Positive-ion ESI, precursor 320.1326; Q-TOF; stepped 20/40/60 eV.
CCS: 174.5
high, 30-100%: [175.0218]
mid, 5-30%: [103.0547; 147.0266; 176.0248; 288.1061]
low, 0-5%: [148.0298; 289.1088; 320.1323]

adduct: [M+H]+
neutral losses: CH4O (methanol) to 288.1061
formula: C17H21NO3S
smiles: COCCC1COCCN1C(=O)c1cc2cc(C)ccc2s1
